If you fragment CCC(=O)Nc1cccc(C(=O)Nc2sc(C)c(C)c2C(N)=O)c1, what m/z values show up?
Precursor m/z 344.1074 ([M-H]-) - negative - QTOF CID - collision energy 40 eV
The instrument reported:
m (5-30%): m/z 217.061	301.102	124.023	245.076	269.064	118.030	92.050	125.030	173.072
s (>30%): m/z 152.018	161.036	326.098	135.057	270.071	148.076	191.083
